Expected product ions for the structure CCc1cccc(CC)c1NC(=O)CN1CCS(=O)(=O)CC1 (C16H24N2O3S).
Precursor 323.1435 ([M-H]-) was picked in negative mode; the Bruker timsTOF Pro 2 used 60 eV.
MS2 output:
{"ions": [
  {"mz": 63.962, "ab": 37, "annotation": "O2S-"},
  {"mz": 64.970, "ab": 12, "annotation": "HO2S-"},
  {"mz": 78.986, "ab": 100, "annotation": "CH3O2S-"},
  {"mz": 143.073, "ab": 21},
  {"mz": 148.114, "ab": 60, "annotation": "C10H14N-"},
  {"mz": 158.098, "ab": 59, "annotation": "C11H12N-"},
  {"mz": 159.068, "ab": 7, "annotation": "C10H9NO-"},
  {"mz": 159.073, "ab": 8},
  {"mz": 160.077, "ab": 35, "annotation": "C10H10NO-"},
  {"mz": 171.105, "ab": 46, "annotation": "C12H13N-"},
  {"mz": 187.123, "ab": 61, "annotation": "C12H15N2-"},
  {"mz": 205.137, "ab": 8}
]}
